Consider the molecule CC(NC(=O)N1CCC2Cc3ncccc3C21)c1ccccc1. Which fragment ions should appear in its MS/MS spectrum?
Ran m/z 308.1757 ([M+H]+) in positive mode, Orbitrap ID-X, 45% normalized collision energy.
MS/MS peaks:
Dominant (over 30%) at m/z 144.081.
Intermediate (5 to 30%) at m/z 161.107, 105.070, 132.081.
Minor (up to 5%) at m/z 308.177, 187.087, 189.102.
